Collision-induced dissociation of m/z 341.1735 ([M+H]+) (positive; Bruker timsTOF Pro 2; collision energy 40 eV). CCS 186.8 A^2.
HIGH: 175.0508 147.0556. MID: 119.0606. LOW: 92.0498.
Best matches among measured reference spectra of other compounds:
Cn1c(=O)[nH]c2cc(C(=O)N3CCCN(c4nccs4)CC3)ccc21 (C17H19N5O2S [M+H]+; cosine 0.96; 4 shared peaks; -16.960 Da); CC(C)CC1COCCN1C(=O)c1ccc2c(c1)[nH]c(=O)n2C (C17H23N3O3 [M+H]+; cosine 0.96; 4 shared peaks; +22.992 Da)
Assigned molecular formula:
C17H20N6O2
Which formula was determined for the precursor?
C17H21N6O2+
Annotate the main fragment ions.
175.0508 C9H7N2O2+; 147.0556 C8H7N2O+; 119.0606 C7H7N2+
What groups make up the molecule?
amide; benzene ring; piperidine; imidazole
SMILES:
Cn1c(=O)[nH]c2ccc(C(=O)N3CCC(Cn4cncn4)CC3)cc21
